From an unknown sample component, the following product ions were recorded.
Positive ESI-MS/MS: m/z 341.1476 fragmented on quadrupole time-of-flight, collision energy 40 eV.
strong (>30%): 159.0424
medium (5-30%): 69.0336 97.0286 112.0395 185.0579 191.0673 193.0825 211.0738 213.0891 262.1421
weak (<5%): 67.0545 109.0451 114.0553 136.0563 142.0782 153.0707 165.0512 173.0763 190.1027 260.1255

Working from [M+H]+: M = 341.1476 - 1.0073 = 340.1403 Da.
Tolerance 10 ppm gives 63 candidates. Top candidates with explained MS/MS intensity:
C12H17FN8O3 -1.3 ppm, 100%
C17H19F3N2O2 +1.4 ppm, 100%
C15H16N8O2 +2.1 ppm, 99%
C11H24N4O6S -3.9 ppm, 98%
Both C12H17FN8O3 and C17H19F3N2O2 rationalize the MS/MS pattern to the same extent, and the correct formula is C17H19F3N2O2 (+1.4 ppm, RDBE 8).
MS2 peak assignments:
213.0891 C12H12F3+, loss of C5H8N2O2
159.0424 C8H6F3+, loss of C9H14N2O2
112.0395 C5H6NO2+, loss of C12H14F3N
97.0286 C5H5O2+, loss of C12H15F3N2
69.0336 C4H5O+, loss of C13H15F3N2O
Solution: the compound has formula C17H19F3N2O2 and SMILES NC(=O)C1(C(=O)NCC2(c3cccc(C(F)(F)F)c3)CCC2)CC1.
